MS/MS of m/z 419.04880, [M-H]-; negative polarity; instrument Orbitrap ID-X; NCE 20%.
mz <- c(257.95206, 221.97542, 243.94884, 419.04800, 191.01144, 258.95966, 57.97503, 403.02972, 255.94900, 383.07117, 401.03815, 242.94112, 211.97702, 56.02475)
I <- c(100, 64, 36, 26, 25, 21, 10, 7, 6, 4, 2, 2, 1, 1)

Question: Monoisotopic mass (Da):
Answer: 420.0578
Question: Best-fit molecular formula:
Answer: C19H18Cl2N4OS
Question: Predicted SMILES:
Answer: Cc1cc(C)c(C(=O)CSc2nnc(-c3ccc(Cl)cc3Cl)n2N)c(C)c1
Question: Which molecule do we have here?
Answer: 2-{[4-amino-5-(2,4-dichlorophenyl)-4H-1,2,4-triazol-3-yl]sulfanyl}-1-(2,4,6-trimethylphenyl)ethanone
